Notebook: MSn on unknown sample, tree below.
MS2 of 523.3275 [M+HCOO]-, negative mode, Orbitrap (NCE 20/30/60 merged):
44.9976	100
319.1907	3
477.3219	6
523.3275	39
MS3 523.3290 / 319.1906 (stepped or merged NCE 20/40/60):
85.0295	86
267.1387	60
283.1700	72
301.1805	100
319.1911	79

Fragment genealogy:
C29H47O8-, minus C10H20O4 gives C19H27O4-
FORMULA	C28H46O6
CLASS	Steroids and steroid derivatives / Bile acids, alcohols and derivatives
SMILES	OC1CC2C(=O)C=C3C(CCC4(C)C(C(C)(O)C(O)CC(C)C(C)C)CCC34O)C2(C)CC1O
REPORTED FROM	Polyporus umbellatus
